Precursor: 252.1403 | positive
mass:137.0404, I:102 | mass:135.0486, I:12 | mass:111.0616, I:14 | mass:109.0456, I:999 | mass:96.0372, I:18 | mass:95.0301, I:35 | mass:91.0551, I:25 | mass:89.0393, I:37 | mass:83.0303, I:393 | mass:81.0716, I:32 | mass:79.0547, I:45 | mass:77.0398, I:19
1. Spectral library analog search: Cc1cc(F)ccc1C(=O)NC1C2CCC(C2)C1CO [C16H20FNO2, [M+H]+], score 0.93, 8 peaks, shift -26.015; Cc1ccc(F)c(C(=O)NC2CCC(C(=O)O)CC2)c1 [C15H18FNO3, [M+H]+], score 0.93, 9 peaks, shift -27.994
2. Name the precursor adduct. [M+H]+
3. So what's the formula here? C14H18FNO2
4. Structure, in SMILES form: Cc1cc(F)ccc1C(=O)NC1(CO)CCCC1
5. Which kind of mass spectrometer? Bruker timsTOF Pro 2
6. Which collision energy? 60 eV
